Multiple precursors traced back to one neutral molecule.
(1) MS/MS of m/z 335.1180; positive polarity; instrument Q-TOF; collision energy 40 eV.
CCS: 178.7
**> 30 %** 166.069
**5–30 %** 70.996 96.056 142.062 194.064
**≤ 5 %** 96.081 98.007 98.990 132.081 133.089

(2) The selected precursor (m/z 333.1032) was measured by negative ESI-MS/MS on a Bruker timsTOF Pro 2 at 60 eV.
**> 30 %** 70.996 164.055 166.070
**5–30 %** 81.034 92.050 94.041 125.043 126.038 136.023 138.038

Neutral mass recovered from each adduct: 334.1107 from 335.1180 as [M+H]+, 334.1105 from 333.1032 as [M-H]-.
Question: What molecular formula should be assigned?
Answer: C15H18N4O3S
Question: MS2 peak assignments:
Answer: from the [M+H]+ precursor, 194.064 C10H12NOS+; 166.069 C9H12NS+; 142.062 C5H8N3O2+; 96.056 C4H6N3+
Question: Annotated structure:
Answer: O=C(O)Cn1ccc(NC(=O)Cc2csc(C3CCCC3)n2)n1
Question: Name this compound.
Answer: 2-{3-[2-(2-cyclopentyl-1,3-thiazol-4-yl)acetamido]-1H-pyrazol-1-yl}acetic acid
